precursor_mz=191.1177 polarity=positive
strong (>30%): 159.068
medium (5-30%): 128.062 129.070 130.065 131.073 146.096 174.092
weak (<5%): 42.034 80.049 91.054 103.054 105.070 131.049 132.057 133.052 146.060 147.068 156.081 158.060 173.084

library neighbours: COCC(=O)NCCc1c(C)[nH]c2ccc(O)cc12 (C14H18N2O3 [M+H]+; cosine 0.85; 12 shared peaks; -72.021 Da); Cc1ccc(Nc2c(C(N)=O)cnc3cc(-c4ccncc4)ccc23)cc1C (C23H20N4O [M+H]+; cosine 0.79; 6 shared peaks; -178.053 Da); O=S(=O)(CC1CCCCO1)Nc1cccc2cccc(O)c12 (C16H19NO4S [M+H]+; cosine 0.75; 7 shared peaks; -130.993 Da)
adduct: [M+H]+
candidate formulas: C11H14N2O (-1.0 ppm)
formula: C11H14N2O
diagnostic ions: 130.065 = indolylmethyl (quinolinium)
smiles: Cc1[nH]c2ccc(O)cc2c1CCN
name: 2-Methyl-5-hydroxytryptamine
instrument: Orbitrap ID-X
collision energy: 60% (normalized)
